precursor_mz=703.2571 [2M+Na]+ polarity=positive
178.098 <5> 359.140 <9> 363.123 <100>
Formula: C18H17FN4O2
Precursor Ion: C36H34F2N8NaO4+
Smiles: Cc1cnn(C2CCN(C(=O)c3cc(-c4ccccc4F)on3)C2)c1
Instrument: Bruker timsTOF Pro 2
Collision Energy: 20/40/60 eV combined
Ccs: 267.6
